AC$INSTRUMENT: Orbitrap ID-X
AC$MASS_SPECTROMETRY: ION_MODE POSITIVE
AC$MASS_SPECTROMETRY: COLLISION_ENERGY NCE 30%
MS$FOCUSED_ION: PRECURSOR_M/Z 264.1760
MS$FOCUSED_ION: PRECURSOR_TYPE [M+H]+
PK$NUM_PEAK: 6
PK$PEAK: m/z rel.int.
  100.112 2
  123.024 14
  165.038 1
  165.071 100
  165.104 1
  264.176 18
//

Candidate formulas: C16H22FNO (+0.7 ppm), C13H23F2NO2 (-3.7 ppm)
Identify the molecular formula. C16H22FNO
Label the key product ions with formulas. 165.071 C10H10FO+, 123.024 C7H4FO+
Chemical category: Organic oxygen compounds > Organooxygen compounds > Carbonyl compounds
Compound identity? Melperone
Structure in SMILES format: CC1CCN(CCCC(=O)c2ccc(F)cc2)CC1
